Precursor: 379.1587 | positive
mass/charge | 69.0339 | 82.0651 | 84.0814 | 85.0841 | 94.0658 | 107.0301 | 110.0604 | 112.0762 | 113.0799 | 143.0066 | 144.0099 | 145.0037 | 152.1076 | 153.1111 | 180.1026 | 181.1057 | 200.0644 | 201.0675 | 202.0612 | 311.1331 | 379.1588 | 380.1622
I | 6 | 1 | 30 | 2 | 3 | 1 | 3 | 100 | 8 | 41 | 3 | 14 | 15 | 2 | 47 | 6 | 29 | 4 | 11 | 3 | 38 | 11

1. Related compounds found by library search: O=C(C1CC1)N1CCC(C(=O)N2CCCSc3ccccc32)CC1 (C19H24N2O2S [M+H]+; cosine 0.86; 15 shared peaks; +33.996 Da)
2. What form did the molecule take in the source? [M+H]+
3. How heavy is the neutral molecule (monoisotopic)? 378.1510
4. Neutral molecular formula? C20H24ClFN2O2
5. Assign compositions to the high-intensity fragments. 200.0644 C10H12ClFN+, 180.1026 C10H14NO2+, 143.0066 C7H5ClF+, 112.0762 C6H10NO+, 84.0814 C5H10N+
6. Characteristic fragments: 84.0814 = tetrahydropyridinium (piperidine type)
7. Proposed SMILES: O=C(C1CC1)N1CCC(C(=O)N(Cc2c(F)cccc2Cl)C2CC2)CC1
8. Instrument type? Bruker timsTOF Pro 2
9. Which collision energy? 20/40/60 eV combined
10. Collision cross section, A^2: 183.2
